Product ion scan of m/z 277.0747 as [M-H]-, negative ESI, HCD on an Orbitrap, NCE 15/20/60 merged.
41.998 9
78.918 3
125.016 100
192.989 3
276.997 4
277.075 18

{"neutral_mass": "278.0822", "candidate_formulas": "C14H15ClN2O2 (-0.8 ppm), C11H19Cl2F3 (+1.4 ppm), C8H10N10S (+3.3 ppm), C12H19FO2S2 (+3.3 ppm), C11H16ClFN2O3 (-4.9 ppm); 20 CHNOPSFCl formulas within 5 ppm", "formula": "C14H15ClN2O2", "smiles": "Cc1noc(C)c1CNC(=O)Cc1cccc(Cl)c1"}
